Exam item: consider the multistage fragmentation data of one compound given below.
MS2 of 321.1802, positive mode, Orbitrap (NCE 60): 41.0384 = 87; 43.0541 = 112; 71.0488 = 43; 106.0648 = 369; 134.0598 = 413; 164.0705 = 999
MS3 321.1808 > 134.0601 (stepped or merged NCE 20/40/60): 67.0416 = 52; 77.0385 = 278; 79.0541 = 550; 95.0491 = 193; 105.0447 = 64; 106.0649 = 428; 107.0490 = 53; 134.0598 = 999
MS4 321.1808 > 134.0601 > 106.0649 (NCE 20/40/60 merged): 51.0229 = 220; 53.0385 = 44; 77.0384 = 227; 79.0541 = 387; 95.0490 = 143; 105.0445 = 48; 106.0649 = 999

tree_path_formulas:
C17H25N2O4+ -(C9H17NO3)-> C8H8NO+ -(CO)-> C7H8N+
{"adduct": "[M+H]+", "formula": "C17H24N2O4", "smiles": "c12ccc(C(CNC(=O)C(C)C)N3CCOCC3)cc1OCO2"}
